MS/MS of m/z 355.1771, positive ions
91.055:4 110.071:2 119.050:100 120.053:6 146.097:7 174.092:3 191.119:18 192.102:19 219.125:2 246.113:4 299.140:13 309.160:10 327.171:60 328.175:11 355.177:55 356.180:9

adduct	[M+H]+
neutral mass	354.1692
candidate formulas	C16H31FO3S2 (-0.1 ppm), C19H22N4O3 (+1.8 ppm), C17H21F3N4O (+8.7 ppm); 53 CHNOPSFCl formulas within 10 ppm
formula	C19H22N4O3
precursor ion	C19H23N4O3+
fragments	246.113 C14H16NO3+; 192.102 C11H14NO2+; 146.097 C10H12N+; 119.050 C8H7O+; 91.055 C7H7+
smiles	C1(C(=O)O)CC(NC(=O)c2ccc(C)cc2)C(n2cc(C3CC3)nn2)C1
instrument	Bruker timsTOF Pro 2
collision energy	20 eV
ccs	184.3
